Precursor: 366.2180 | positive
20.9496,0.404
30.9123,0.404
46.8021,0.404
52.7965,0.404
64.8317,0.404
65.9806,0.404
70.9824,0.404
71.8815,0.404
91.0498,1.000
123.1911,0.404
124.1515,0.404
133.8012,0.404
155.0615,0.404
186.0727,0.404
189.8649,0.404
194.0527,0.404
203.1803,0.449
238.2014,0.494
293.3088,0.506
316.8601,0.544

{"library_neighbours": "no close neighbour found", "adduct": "[M+H]+", "candidate_formulas": "C22H27N3O2 (+1.1 ppm), C16H29F2N3O4 (-5.2 ppm), C15H24FN9O (+5.3 ppm); 34 CHNOPSFCl formulas within 10 ppm", "formula": "C22H27N3O2", "smiles": "O=C(NCC1CC(c2ccccc2)C1)N1CCN(c2cccc(O)c2)CC1", "instrument": "Bruker timsTOF Pro 2", "collision_energy": "60 eV", "ccs": "277.4"}
